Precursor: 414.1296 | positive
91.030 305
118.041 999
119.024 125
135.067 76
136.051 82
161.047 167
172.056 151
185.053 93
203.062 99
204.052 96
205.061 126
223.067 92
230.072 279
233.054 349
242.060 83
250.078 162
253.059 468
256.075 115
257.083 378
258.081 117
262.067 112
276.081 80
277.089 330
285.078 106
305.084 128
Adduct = [M+H]+
Neutral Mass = 413.1212
Candidate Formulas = C10H21Cl2F4N9 (-2.4 ppm), C19H14F3N7O (+2.7 ppm), C13H24FN5O5S2 (+4.9 ppm), C19H20ClN7S (+8.2 ppm); 181 CHNOPSFCl formulas within 10 ppm
Formula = C19H14F3N7O
Fragments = 253.059 C12H8F3N2O+; 233.054 C12H7F2N2O+; 91.030 C5H3N2+
Groups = amide; benzene ring; pyridine; pyrazole; trifluoromethyl
Smiles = Cc1ccccc1-n1ncc(C(=O)Nc2ccc(-n3cncn3)nc2)c1C(F)(F)F
Instrument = Bruker timsTOF Pro 2
Collision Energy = 60 eV
Ccs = 202.0
